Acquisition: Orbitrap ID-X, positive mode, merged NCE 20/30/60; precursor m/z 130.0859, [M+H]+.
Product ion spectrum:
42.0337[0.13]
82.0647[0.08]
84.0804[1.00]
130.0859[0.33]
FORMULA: C6H11NO2
CLASS: Carboxylic acids and derivatives
SMILES: C(=O)(O)C1CCCN1C
NAME: N-Methyl-L-proline
MAIN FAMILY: Rutaceae
